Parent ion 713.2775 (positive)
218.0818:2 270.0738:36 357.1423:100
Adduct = [2M+H]+
Neutral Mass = 356.1348
Formula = C17H19F3N2O3
Fragments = 357.1423 C17H20F3N2O3+, 270.0738 C13H11F3NO2+
Smiles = O=C(c1ccc(C(=O)N2CCC(C(F)(F)F)C2)cc1)N1CCOCC1
Instrument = Bruker timsTOF Pro 2
Collision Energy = stepped 20/40/60 eV
Ccs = 263.7
